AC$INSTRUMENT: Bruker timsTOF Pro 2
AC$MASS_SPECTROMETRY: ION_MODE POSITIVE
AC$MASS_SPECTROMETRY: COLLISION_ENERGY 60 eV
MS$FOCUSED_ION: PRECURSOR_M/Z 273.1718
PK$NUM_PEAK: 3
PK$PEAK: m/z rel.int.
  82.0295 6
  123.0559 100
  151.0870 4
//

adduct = [M+H]+
formula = C15H20N4O
smiles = CCn1nc(C)c(C(=O)NC(C)c2ccccn2)c1C
name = 1-ethyl-3,5-dimethyl-N-[1-(pyridin-2-yl)ethyl]-1H-pyrazole-4-carboxamide
